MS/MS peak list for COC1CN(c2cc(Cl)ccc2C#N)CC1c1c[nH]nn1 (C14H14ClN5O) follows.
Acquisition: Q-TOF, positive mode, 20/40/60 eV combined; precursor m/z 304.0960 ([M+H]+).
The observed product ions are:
30-100%: m/z 272.0702 [C13H11ClN5+], 304.0964 [C14H15ClN5O+], 217.0523 [C12H10ClN2+], 215.0376 [C12H8ClN2+], 182.0839 [C12H10N2+], 216.0446 [C12H9ClN2+], 244.0625, 192.0686, 181.0761 [C12H9N2+], 203.0373 [C11H8ClN2+], 227.0375
5-30%: m/z 255.0436 [C13H8ClN4+]
